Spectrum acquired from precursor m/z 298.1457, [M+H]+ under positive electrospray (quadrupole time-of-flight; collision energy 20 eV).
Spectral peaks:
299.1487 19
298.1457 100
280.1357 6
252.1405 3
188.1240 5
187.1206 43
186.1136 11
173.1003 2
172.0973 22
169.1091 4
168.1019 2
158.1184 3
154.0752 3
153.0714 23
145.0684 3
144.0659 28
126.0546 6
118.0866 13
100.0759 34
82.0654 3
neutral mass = 297.1376
precursor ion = C15H21FNO4+
formula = C15H20FNO4
groups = amide; alcohol; benzene ring; pyrrolidine; aryl fluoride
smiles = CCC(Oc1ccccc1F)C(=O)N1CCC(O)(CO)C1
